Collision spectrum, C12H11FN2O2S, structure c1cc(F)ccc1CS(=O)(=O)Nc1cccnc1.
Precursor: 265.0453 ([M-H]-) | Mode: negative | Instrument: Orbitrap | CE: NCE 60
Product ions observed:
91.0302 | 53 / 92.0381 | 100
